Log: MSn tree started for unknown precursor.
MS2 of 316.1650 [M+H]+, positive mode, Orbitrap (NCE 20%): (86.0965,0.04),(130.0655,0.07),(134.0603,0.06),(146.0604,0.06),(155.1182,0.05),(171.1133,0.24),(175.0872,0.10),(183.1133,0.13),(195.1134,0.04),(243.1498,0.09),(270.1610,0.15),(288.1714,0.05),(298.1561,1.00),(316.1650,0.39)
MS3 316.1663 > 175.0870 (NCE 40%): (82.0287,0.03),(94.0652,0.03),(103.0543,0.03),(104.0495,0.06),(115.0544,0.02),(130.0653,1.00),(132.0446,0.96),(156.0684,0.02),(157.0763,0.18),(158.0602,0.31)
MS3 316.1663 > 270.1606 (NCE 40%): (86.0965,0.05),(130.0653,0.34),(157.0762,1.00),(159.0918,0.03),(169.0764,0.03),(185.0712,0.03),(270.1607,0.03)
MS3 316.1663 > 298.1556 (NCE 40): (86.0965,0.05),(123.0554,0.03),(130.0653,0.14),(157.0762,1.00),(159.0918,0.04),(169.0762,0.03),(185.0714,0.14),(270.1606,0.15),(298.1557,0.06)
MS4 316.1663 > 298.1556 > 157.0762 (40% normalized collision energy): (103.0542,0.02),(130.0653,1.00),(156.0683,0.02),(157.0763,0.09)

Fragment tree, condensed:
C17H22N3O3+ -(C7H11NO2)-> C10H11N2O+
C17H22N3O3+ -(CH2O2)-> C16H20N3O+
C17H22N3O3+ -(H2O)-> C17H20N3O2+ -(C7H11NO2)-> C10H9N2+
Neutral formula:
C17H21N3O3
What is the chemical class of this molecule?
Organoheterocyclic compounds > Indoles and derivatives > Pyrroloindoles
Report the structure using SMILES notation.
CC(C)CC1NC(=O)C2CC3(O)c4ccccc4NC3N2C1=O
